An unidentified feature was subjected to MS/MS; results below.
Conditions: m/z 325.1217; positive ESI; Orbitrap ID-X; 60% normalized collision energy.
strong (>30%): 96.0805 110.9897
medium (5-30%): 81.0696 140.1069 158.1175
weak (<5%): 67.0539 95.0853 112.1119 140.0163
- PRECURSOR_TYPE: [M+H]+
- What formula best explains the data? C15H20N2O4S
- Any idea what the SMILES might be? O=C(O)CCC1CCCN(C(=O)CNC(=O)c2cccs2)C1
